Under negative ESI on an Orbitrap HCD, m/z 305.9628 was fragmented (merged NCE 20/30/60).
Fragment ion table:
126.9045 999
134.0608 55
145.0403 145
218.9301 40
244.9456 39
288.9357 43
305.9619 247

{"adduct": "[M-H]-", "neutral_mass": "306.9705", "formula": "C9H10INO3", "precursor_ion": "C9H9INO3-", "fragments": "288.9357 C9H6IO3-; 134.0608 C8H8NO-; 126.9045 I-", "diagnostic_ions": "126.9045 = iodide", "np_class": "Amino acids and Peptides; Small peptides", "groups": "carboxylic acid; phenol; primary amine; benzene ring", "smiles": "NC(Cc1ccc(O)c(I)c1)C(=O)O", "name": "3-Iodo-L-tyrosine", "main_family": "Hominidae"}
